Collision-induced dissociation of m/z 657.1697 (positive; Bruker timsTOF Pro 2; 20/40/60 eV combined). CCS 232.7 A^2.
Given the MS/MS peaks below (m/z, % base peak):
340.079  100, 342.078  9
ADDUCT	[2M+Na]+
FORMULA	C14H17F2NO3S
PRECURSOR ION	C28H34F4N2NaO6S2+
